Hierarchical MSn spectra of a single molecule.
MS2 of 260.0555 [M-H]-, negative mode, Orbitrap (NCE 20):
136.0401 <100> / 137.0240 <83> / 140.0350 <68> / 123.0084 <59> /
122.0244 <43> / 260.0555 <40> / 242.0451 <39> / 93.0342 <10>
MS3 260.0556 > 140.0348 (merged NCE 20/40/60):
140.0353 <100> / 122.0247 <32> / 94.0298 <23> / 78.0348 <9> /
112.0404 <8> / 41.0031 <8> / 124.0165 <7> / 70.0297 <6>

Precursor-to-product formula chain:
C13H10NO5- -(C7H4O2)-> C6H6NO3-
{"formula": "C13H11NO5", "name": "(+)-DHMEQ", "smiles": "O=C(NC1=CC(=O)C2OC2C1O)c1ccccc1O"}
